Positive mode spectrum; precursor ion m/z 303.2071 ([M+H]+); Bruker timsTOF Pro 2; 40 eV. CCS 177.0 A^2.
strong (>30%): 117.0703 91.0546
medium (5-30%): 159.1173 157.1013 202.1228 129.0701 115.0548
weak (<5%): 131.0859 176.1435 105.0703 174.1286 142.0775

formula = C18H26N2O2
smiles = CC1CN(C(=O)NCC2CCCO2)CCC1c1ccccc1
name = 3-methyl-N-[(oxolan-2-yl)methyl]-4-phenylpiperidine-1-carboxamide
